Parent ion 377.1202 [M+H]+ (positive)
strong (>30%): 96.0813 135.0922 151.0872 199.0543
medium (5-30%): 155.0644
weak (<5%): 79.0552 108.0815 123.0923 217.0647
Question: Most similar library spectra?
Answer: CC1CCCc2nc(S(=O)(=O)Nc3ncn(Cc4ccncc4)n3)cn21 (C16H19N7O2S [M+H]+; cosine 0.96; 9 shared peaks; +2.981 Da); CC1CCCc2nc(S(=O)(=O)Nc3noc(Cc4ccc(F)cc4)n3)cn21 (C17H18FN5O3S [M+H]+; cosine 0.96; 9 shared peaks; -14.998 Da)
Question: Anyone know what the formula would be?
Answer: C16H17FN6O2S
Question: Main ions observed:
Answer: 135.0922 C8H11N2+
Question: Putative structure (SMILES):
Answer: CC1CCCc2nc(S(=O)(=O)Nc3ncn(-c4ccc(F)cc4)n3)cn21
Question: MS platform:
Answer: Bruker timsTOF Pro 2
Question: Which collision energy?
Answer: 40 eV
Question: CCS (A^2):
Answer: 190.4
